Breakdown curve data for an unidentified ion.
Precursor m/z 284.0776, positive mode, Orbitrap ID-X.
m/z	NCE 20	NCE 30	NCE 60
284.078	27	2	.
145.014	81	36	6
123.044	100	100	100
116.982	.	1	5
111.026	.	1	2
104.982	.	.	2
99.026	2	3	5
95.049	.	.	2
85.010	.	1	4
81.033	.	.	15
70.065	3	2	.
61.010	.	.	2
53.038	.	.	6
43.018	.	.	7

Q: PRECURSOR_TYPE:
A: [M+H-H2O]+
Q: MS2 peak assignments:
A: 145.014 C6H9S2+; 123.044 C7H7O2+; 81.033 C5H5O+
Q: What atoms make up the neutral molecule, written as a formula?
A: C13H19NO3S2
Q: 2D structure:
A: Cc1cc(C(=O)NCC2(O)CSCCSC2)c(C)o1
